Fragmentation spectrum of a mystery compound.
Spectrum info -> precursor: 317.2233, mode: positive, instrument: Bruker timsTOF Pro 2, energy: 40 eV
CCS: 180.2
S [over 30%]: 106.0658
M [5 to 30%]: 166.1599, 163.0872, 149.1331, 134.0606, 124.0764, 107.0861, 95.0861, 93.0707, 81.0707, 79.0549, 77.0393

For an [M+H]+ ion, the uncharged species has mass 317.2233 - 1.0073 = 316.2160 Da.
Neutral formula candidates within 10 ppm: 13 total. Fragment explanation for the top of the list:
C12H28N8S +0.8 ppm, 82%
C19H28N2O2 +3.0 ppm, 100%
C12H25FN8O +7.9 ppm, 84%
Fragment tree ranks C19H28N2O2 first (+3.0 ppm, RDBE 7).
MS2 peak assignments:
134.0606 C8H8NO+, loss of C11H21NO
107.0861 C8H11+, loss of C11H18N2O2
106.0658 C7H8N+, loss of C12H21NO2
93.0707 C7H9+, loss of C12H20N2O2
79.0549 C6H7+, loss of C13H22N2O2
Fragmentation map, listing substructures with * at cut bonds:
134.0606 *C(=O)c1ccc(C)c(C)n1
106.0658 *c1ccc(C)c(C)n1
93.0707 *C1CCC(C)CC1*
Pretty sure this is n1c(C(=O)N2CCCC2C2CC(C)CCC2O)ccc(C)c1C - formula checks out as C19H28N2O2.
